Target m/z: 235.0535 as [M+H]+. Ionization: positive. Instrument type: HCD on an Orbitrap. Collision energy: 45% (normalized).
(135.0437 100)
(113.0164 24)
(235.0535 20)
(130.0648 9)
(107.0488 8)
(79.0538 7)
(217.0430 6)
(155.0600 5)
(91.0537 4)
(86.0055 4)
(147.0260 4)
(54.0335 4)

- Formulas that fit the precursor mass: C11H10N2O2S (-0.3 ppm), C9H4F2N6 (-1.4 ppm), C11H7F5 (-2.4 ppm), C6H13F2O5P (-2.7 ppm), C7H13ClF2O4 (-3.5 ppm); 13 CHNOPSFCl formulas within 5 ppm
- Determine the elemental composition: C11H10N2O2S
- Which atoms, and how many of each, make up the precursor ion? C11H11N2O2S+
- Annotated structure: Nc1ncc(Cc2cccc(C(=O)O)c2)s1
